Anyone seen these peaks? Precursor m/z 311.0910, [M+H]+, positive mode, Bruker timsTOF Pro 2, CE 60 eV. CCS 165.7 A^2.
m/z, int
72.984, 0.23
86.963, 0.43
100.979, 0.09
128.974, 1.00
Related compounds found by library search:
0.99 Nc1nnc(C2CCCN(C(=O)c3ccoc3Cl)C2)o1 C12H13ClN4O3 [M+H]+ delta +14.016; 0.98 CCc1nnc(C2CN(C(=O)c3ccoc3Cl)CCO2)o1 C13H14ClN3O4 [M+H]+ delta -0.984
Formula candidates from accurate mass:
C13H15ClN4O3 (+1.5 ppm), C10H19Cl2F3N2O (+3.5 ppm), C19H10N4O (-5.6 ppm); 63 CHNOPSFCl formulas within 10 ppm
Determine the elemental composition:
C13H15ClN4O3
Write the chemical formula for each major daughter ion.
128.974 C5H2ClO2+; 100.979 C4H2ClO+; 72.984 C3H2Cl+
Candidate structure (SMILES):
c1coc(Cl)c1C(=O)N1CCCC(O)(Cn2ccnn2)C1
